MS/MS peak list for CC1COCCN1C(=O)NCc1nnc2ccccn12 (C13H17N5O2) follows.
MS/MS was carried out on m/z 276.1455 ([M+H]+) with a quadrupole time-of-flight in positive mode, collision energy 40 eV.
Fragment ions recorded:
mz=78.0350, I=5, assignment=C5H4N+
mz=93.0457, I=6, assignment=C5H5N2+
mz=120.0562, I=6, assignment=C6H6N3+
mz=132.0564, I=80, assignment=C7H6N3+
mz=175.0624, I=100, assignment=C8H7N4O+
